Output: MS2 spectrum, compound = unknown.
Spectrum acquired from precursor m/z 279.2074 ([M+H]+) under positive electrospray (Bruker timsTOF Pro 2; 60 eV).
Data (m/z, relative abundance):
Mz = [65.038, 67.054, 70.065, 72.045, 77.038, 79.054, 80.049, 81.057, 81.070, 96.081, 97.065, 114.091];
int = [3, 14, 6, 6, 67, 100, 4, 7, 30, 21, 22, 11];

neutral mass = 278.1994
precursor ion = C16H27N2O2+
fragments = 97.065 C6H9O+, 96.081 C6H10N+, 81.070 C6H9+, 79.054 C6H7+, 77.038 C6H5+
formula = C16H26N2O2
rdbe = 5
groups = urea
smiles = O=C(NC1CCCC(C2CC2)C1)NC1CC2CCC1O2
